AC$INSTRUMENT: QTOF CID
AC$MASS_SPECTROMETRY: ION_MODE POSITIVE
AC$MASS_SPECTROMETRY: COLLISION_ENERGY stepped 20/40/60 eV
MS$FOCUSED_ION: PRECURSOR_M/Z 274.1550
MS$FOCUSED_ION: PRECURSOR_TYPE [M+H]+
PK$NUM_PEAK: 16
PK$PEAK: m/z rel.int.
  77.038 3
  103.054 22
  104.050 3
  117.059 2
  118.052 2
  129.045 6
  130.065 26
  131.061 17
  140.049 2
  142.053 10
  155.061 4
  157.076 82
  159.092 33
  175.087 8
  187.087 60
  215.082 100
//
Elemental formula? C15H19N3O2. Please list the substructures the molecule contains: amide; nitrile; pyridine. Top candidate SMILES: CC(C)NC(=O)Cn1cc2c(c(C#N)c1=O)CCCC2. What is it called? 2-(4-cyano-3-oxo-2,3,5,6,7,8-hexahydroisoquinolin-2-yl)-N-(propan-2-yl)acetamide.
